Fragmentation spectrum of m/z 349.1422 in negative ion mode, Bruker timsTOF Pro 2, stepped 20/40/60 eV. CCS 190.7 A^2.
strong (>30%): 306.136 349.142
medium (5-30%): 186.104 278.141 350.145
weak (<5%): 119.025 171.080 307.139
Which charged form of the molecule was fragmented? [M-H]-
Formula: C18H18N6O2
Fragment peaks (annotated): 306.136 C17H16N5O-; 278.141 C16H16N5-; 186.104 C11H12N3-
Enter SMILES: Cc1nn(C)c2nc(C3CC3)cc(C(=O)Nc3cccc(C(N)=O)n3)c12
